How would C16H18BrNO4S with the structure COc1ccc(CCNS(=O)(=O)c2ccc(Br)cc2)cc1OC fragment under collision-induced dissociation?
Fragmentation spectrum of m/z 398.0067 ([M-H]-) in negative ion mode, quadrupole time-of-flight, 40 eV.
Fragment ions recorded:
Tall: 78.9197; 121.0306; 136.0530; 218.9129; 233.9231. Medium: 93.0347; 154.9518; 169.9618; 398.0073.
CCS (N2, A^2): 263.6
